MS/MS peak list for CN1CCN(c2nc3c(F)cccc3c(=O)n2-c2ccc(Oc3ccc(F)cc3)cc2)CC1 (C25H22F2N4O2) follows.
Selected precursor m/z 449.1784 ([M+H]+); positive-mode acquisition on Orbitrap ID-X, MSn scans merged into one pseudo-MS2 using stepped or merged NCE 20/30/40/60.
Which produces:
42.0338 6 C2H4N+
58.0650 8 C3H8N+
84.0805 70 C5H10N+
111.0240 8 C6H4FO+
163.0300 6 C8H4FN2O+
163.0664 12
164.0508 17
189.0462 10 C10H6FN2O+
206.0726 9 C10H9FN3O+
238.0543 30
266.0732 7
280.0892 11
281.0968 19
392.1212 100 C22H16F2N3O2+
449.1798 49 C25H23F2N4O2+
